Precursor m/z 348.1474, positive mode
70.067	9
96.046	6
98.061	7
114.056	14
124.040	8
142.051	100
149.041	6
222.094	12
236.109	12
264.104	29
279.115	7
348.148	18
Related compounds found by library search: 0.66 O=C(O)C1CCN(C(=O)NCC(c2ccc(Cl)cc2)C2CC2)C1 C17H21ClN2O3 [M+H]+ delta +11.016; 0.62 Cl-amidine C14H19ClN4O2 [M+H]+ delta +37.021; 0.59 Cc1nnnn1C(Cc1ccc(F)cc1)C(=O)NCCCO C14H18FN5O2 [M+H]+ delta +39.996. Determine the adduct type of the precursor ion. [M+H]+. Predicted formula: C16H18FN5O3. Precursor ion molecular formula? C16H19FN5O3+. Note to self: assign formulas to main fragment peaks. 264.104 C14H15FNO3+, 142.051 C6H8NO3+, 114.056 C5H8NO2+. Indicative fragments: 70.067 = pyrrolinium (proline/pyrrolidine immonium). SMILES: Cc1nnnn1C(Cc1ccc(F)cc1)C(=O)N1CCC(C(=O)O)C1. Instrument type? Bruker timsTOF Pro 2. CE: stepped 20/40/60 eV. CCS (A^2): 178.8.
